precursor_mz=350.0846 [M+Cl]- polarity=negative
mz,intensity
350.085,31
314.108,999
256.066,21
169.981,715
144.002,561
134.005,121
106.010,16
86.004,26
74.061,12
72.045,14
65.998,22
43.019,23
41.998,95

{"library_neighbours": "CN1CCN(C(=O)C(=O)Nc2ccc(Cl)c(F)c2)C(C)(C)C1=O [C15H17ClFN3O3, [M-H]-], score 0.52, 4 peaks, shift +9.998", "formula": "C14H19ClFN3O2", "diagnostic_ions": "41.998 = cyanate", "smiles": "CC(O)CN1CCN(C(=O)Nc2cc(F)cc(Cl)c2)CC1", "instrument": "Orbitrap ID-X, MSn scans merged into one pseudo-MS2", "collision_energy": "stepped or merged NCE 15/20/40/60"}
